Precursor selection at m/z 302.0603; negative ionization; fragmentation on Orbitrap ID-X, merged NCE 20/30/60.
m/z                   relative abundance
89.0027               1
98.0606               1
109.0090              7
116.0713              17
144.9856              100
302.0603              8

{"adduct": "[M-H]-", "neutral_mass": "303.0674", "formula": "C13H15ClFNO4", "fragments": "144.9856 C6H3ClFO-; 116.0713 C5H10NO2-; 109.0090 C6H2FO-", "smiles": "CN(CCCC(=O)O)C(=O)COc1ccc(F)cc1Cl"}
